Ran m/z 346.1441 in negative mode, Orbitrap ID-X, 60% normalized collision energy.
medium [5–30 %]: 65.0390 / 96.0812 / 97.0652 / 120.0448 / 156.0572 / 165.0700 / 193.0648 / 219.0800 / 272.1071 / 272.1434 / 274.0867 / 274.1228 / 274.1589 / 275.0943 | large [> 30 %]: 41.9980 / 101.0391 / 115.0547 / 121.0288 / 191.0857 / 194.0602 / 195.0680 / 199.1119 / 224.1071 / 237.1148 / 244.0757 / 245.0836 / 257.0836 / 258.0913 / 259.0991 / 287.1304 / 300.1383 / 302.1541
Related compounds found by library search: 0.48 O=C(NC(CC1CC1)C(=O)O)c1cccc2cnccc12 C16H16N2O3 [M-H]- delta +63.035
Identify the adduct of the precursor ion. [M-H]-
Neutral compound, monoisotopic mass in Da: 347.1521
Which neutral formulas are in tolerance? C22H21NO3 (-2.2 ppm), C12H22ClF4N5 (+4.0 ppm), C15H26NO6P (+4.6 ppm), C20H20F3NO (+4.8 ppm); 30 CHNOPSFCl formulas within 5 ppm
State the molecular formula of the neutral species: C22H21NO3
Label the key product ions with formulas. 302.1541 C21H20NO-; 245.0836 C17H11NO-; 244.0757 C17H10NO-; 237.1148 C16H15NO-; 194.0602 C13H8NO-
Output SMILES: CCCCc1c(O)[nH]c(-c2ccccc2)c(C(=O)c2ccccc2)c1=O
